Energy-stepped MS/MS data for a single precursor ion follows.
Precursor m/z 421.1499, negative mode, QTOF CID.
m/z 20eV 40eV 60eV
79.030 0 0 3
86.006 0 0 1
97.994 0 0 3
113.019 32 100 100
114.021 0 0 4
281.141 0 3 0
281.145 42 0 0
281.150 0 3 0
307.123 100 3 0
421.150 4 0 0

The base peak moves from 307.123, C14H19N4O2S-, at the lowest energy to 113.019, C4H5N2S-, at the highest.
{"adduct": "[M-H]-", "fragments": "307.123 C14H19N4O2S-, 281.145 C13H21N4OS-, 113.019 C4H5N2S-", "formula": "C18H26N6O2S2", "smiles": "c1nc(NC(=O)NCC2CCCC(CNC(=O)Nc3ncc(C)s3)C2)sc1C"}
